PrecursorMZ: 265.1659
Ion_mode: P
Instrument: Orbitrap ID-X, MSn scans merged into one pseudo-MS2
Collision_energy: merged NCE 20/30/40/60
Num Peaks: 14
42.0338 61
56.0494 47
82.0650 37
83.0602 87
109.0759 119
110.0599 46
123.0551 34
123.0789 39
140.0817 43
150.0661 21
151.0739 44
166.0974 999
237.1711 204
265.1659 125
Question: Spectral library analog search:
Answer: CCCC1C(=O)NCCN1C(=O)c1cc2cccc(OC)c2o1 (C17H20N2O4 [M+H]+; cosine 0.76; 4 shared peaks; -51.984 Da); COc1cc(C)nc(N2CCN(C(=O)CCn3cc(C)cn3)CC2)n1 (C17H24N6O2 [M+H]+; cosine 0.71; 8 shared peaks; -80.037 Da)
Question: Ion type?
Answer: [M+H]+
Question: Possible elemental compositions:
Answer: C13H20N4O2 (0.0 ppm), C13H28OS2 (+1.8 ppm), C10H21FN4O3 (-4.3 ppm); 4 CHNOPSFCl formulas within 5 ppm
Question: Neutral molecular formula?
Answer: C13H20N4O2
Question: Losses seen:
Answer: CO (carbon monoxide) to 237.1711
Question: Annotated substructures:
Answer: lactam, methoxy, piperazine, pyrimidine
Question: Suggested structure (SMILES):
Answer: CCCC1C(=O)NCCN1c1nc(C)cc(OC)n1
